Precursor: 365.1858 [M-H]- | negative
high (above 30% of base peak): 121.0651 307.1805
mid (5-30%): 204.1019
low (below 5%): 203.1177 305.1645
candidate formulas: C22H26N2O3 (-3.5 ppm), C13H28FN6O3P (-3.8 ppm), C19H36Cl2S (+4.4 ppm); 25 CHNOPSFCl formulas within 5 ppm
formula: C22H26N2O3
precursor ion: C22H25N2O3-
smiles: CCc1cccc(OCC(=O)Nc2cccc(C(=O)N3CCCCC3)c2)c1
instrument: Orbitrap ID-X
collision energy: NCE 45%
